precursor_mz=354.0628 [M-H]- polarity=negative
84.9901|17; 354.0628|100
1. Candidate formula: C13H16F3NO5S
2. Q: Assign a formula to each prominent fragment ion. 84.9901 CF3O-
3. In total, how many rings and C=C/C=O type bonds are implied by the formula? 5
4. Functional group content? phenol, methoxy, sulfonamide, benzene ring, pyrrolidine, trifluoromethyl
5. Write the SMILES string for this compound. COCC1CCN(S(=O)(=O)c2c(O)cccc2OC(F)(F)F)C1
6. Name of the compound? 2-{[3-(methoxymethyl)pyrrolidin-1-yl]sulfonyl}-3-(trifluoromethoxy)phenol
7. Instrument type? Orbitrap ID-X
8. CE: 20% (normalized)
